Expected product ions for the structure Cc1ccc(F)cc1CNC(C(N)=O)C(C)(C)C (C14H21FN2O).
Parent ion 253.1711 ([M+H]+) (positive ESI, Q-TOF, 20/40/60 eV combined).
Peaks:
77.039 / 19 [C6H5+]; 97.045 / 4 [C6H6F+]; 101.039 / 2 [C8H5+]; 103.055 / 16 [C8H7+]; 121.045 / 2 [C8H6F+]; 123.061 / 100 [C8H8F+]; 208.150 / 51 [C13H19FN+]; 253.171 / 5 [C14H22FN2O+]
Ion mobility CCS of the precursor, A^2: 158.5
